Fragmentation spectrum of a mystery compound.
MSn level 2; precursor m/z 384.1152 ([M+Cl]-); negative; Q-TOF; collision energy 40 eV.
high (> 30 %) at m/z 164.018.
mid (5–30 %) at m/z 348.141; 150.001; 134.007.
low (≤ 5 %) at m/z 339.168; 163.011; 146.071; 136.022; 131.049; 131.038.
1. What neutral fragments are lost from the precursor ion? ClH (hydrogen chloride) to 348.141
2. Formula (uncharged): C17H23N3O3S
3. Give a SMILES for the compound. CC(C)(CNC(=O)Cn1ccc(=O)c2sccc21)N1CCOCC1
